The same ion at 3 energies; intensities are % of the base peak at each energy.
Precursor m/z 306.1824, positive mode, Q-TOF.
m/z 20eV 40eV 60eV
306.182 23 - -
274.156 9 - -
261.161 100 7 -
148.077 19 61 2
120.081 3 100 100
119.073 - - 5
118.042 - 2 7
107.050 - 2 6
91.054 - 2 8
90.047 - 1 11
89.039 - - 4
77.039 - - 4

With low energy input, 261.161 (C15H21N2O2+) is the prominent product ion; with high energy input, 120.081 (C8H10N+) is.
By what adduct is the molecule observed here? [M+H]+. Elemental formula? C16H23N3O3. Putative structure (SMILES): CNC(=O)c1ccc(CN2CCCC2(COC)C(N)=O)cc1.
